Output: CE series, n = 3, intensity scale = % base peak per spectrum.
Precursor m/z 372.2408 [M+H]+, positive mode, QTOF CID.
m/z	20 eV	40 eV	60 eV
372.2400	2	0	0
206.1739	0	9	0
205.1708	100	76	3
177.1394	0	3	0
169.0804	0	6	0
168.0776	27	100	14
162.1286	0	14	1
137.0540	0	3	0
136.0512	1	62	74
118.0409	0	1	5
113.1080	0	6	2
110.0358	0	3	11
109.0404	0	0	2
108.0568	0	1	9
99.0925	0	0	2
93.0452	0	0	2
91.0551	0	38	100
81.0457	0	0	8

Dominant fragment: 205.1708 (C13H21N2+) at low energy, 91.0551 (C7H7+) at high energy.
What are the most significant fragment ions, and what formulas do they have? 205.1708 C13H21N2+; 168.0776 C7H10N3O2+; 162.1286 C11H16N+; 136.0512 C6H6N3O+; 110.0358 C4H4N3O+; 91.0551 C7H7+. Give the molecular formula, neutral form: C20H29N5O2. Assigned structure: COCCn1ccc(NC(=O)N2CCCN(Cc3ccccc3)CC2C)n1.
